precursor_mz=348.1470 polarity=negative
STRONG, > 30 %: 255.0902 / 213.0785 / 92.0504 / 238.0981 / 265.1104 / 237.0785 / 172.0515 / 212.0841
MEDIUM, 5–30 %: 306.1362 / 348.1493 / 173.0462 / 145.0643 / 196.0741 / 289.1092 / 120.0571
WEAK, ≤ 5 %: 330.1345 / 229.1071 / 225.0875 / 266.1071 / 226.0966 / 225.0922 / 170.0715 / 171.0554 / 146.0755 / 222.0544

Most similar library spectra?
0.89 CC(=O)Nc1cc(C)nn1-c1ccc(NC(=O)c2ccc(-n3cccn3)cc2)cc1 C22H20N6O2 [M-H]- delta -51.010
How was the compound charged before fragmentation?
[M-H]-
What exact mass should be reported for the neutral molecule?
349.1539
Composition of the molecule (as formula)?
C19H19N5O2
Which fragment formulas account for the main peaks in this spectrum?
255.0902 C13H11N4O2-; 237.0785 C13H9N4O-; 213.0785 C11H9N4O-; 212.0841 C12H10N3O-; 92.0504 C6H6N-
Unsaturation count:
13
Enter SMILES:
CC(=O)Nc1cc(C)nn1-c1ccc(NC(=O)c2cccnc2C)cc1
Instrument:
Bruker timsTOF Pro 2
Collision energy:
40 eV
Collision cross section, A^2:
194.1
